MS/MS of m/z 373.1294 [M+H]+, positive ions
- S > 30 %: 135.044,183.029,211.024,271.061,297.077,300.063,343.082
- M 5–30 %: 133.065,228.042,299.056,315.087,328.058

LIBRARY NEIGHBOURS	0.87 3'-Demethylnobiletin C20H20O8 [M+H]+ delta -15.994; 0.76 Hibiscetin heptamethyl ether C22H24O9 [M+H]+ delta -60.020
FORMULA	C20H20O7
FRAGMENTS	343.082 C18H15O7+, 315.087 C17H15O6+, 297.077 C17H13O5+
NP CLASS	Shikimates and Phenylpropanoids > Flavonoids > Flavones
SMILES	COc1ccc(-c2cc(=O)c3c(OC)c(OC)c(OC)c(OC)c3o2)cc1
NAME	Tangeretin
INSTRUMENT	Orbitrap ID-X
COLLISION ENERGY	60% (normalized)
